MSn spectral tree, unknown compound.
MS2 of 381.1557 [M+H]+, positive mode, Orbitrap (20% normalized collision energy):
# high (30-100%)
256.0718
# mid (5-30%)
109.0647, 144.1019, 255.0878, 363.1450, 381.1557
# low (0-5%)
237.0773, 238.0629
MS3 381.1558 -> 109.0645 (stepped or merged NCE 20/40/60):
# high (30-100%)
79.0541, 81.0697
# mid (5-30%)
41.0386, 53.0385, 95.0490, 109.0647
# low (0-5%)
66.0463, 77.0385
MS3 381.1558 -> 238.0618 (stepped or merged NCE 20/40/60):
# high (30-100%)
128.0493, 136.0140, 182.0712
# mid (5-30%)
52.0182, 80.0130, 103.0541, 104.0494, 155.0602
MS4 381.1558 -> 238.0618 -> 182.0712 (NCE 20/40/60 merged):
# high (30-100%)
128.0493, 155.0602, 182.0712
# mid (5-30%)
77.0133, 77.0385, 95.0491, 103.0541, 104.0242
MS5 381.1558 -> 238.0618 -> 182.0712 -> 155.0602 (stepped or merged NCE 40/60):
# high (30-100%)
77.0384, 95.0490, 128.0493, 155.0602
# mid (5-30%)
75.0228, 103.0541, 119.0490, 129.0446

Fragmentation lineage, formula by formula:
C20H21N4O4+ -(C13H12N4O3)-> C7H9O+
C20H21N4O4+ -(C7H13NO2)-> C13H8N3O2+ -(C2O2)-> C11H8N3+ -(CHN)-> C10H7N2+
What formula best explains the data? C20H20N4O4
Any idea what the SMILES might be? C(=O)(O)C1CCCCC1NC(=O)c1c[nH]n2c(=O)cc(-c3ccccc3)nc12
